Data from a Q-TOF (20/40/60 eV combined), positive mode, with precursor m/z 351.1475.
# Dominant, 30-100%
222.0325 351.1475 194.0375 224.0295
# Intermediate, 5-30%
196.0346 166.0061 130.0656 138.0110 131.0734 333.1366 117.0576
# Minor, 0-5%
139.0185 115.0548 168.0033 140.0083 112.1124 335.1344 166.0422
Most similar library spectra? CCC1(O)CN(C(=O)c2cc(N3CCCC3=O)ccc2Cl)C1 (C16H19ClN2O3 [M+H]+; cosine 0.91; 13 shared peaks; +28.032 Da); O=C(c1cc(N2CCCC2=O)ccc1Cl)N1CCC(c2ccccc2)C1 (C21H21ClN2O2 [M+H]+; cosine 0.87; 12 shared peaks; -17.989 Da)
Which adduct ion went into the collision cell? [M+H]+
What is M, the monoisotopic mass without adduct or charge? 350.1397
Neutral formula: C18H23ClN2O3
Precursor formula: C18H24ClN2O3+
Which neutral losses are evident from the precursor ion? H2O (water) to 333.1366
Translate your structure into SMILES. O=C(c1cc(N2CCCC2=O)ccc1Cl)N1CCCCC(CO)C1
